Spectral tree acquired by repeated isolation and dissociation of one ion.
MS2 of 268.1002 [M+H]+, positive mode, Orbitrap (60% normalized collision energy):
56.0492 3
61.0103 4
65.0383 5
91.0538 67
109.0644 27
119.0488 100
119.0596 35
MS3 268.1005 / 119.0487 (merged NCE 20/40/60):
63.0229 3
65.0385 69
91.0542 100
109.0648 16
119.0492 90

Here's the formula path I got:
C13H18NO3S+, minus C5H11NO2S gives C8H7O+
formula	C13H17NO3S
smiles	c1cc(C)ccc1C(=O)NC(CCSC)C(=O)O
name	methyl-N-(4-methylbenzoyl)homocysteine
